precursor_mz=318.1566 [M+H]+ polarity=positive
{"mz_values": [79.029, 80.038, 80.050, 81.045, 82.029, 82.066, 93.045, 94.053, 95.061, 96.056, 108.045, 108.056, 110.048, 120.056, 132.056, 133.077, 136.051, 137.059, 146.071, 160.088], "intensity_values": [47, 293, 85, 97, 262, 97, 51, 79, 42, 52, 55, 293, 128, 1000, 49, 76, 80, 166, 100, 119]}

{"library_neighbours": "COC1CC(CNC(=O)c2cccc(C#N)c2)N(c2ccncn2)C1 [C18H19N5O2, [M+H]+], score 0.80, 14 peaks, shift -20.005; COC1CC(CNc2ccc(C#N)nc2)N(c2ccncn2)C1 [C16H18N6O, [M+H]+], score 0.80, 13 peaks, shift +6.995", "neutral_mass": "317.1488", "candidate_formulas": "C15H19N5O3 (+1.7 ppm), C15H19F4N3 (-6.9 ppm), C8H24FN7OS2 (+8.0 ppm); 31 CHNOPSFCl formulas within 10 ppm", "formula": "C15H19N5O3", "fragments": "120.056 C6H6N3+; 108.056 C5H6N3+; 80.038 C4H4N2+", "smiles": "c1cc(N2CC(OC)CC2CNC(=O)c2cc(C)no2)ncn1", "instrument": "Bruker timsTOF Pro 2", "collision_energy": "60 eV", "ccs": "177.9"}
